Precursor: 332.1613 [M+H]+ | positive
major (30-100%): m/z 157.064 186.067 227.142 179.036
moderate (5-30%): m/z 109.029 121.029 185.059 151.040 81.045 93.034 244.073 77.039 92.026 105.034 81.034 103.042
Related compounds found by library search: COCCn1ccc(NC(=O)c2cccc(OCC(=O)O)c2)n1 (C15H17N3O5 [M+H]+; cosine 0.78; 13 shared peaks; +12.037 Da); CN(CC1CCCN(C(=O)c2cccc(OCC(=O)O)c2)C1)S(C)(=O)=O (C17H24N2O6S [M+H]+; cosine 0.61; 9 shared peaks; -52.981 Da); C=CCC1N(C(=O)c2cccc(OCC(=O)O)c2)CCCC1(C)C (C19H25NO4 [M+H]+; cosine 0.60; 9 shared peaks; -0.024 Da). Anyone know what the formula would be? C17H21N3O4. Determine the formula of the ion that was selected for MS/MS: C17H22N3O4+. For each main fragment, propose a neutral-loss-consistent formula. 186.067 C10H8N3O+; 151.040 C8H7O3+; 121.029 C7H5O2+. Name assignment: 2-(3-{[1-(3-methylbutyl)-1H-pyrazol-3-yl]carbamoyl}phenoxy)acetic acid. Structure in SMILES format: CC(C)CCn1ccc(NC(=O)c2cccc(OCC(=O)O)c2)n1. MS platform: Bruker timsTOF Pro 2. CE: 60 eV. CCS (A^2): 185.9.
